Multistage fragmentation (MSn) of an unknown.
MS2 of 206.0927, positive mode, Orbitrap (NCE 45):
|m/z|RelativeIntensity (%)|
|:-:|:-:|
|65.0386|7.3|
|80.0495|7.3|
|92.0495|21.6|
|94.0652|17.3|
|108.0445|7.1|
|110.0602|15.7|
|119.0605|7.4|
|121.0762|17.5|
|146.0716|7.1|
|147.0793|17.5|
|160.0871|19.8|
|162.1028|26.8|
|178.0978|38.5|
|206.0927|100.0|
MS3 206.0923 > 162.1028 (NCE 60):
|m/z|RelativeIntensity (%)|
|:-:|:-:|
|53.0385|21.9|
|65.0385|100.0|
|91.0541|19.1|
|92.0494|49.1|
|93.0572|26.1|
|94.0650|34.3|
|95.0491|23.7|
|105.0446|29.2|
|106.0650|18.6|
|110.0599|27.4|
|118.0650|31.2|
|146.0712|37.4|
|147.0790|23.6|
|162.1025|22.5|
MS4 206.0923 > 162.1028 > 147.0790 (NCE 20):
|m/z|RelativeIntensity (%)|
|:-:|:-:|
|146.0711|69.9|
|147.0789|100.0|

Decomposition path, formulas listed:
C10H12N3O2+ -(CO2)-> C9H12N3+ -(CH3)-> C8H9N3+
{"adduct": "[M+H]+", "formula": "C10H11N3O2", "smiles": "Cc1cc(C(=O)O)c2c(C)nn(C)c2n1"}
